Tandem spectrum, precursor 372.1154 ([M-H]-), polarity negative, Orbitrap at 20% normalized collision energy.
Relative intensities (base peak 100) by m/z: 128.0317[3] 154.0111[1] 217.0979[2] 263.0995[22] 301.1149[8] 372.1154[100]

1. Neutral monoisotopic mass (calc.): 373.1238
2. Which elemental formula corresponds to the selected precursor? C19H16F2N3O3-
3. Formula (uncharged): C19H17F2N3O3
4. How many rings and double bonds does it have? 12
5. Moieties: amide, ketone, benzene ring, aryl fluoride, alkyne
6. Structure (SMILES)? C#CCNC(=O)C(=O)c1c(C)c(C(=O)Nc2ccc(F)c(F)c2)n(C)c1C
7. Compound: GLP-26
